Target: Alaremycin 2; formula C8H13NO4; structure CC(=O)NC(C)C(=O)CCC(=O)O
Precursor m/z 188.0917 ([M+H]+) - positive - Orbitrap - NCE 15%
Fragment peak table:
1) 100.076, int 9
2) 128.071, int 48
3) 142.086, int 36
4) 146.081, int 17
5) 170.081, int 100
